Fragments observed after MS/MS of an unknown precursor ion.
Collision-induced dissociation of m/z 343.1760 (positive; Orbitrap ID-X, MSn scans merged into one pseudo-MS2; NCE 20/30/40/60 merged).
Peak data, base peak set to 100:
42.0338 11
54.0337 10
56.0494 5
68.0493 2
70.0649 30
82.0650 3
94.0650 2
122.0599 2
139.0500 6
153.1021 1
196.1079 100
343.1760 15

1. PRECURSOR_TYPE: [M+H]+
2. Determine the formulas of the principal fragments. 196.1079 C9H14N3O2+; 139.0500 C6H7N2O2+; 70.0649 C4H8N+; 56.0494 C3H6N+; 54.0337 C3H4N+; 42.0338 C2H4N+
3. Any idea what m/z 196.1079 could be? C9H14N3O2+
4. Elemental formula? C18H22N4O3
5. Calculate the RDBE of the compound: 10
6. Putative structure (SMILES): CN1C(=O)NC2(CCN(CC(=O)N3CCc4ccccc43)CC2)C1=O
